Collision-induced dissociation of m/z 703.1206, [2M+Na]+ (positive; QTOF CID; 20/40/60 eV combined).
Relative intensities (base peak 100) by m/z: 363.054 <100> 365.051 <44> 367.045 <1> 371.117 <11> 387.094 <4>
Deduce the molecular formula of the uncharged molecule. C15H17ClN2O3S
